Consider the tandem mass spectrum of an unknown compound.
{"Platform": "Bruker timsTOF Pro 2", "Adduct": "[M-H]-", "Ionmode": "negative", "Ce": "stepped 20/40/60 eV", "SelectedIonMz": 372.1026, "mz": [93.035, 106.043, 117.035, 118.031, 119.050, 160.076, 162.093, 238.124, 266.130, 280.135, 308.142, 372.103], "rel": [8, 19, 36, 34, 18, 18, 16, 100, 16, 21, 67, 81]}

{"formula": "C18H19N3O4S", "smiles": "CC(=O)Nc1cccc(C(C)NS(=O)(=O)Cc2noc3ccccc23)c1"}
